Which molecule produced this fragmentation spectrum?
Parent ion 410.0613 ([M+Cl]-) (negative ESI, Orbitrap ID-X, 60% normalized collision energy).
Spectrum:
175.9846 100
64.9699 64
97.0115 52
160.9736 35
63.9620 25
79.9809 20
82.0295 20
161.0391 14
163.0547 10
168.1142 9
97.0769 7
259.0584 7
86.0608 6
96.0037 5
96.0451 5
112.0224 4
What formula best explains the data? C14H21N3O5S2
Molecular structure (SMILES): CCNC(=O)CN1CCN(S(=O)(=O)c2cc(C(=O)O)sc2C)CC1
